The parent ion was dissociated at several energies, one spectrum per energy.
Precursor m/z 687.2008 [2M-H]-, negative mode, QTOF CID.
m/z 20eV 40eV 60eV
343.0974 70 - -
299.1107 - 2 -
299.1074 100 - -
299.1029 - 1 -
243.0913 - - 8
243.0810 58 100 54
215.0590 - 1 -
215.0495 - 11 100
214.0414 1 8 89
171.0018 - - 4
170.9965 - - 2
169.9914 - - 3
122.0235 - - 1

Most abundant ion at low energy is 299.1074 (C13H19N2O4S-); at high energy it is 215.0495 (C8H11N2O3S-).
formula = C14H20N2O6S
smiles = CCOc1ccc(S(=O)(=O)N(C)C)cc1NC(=O)C(C)C(=O)O
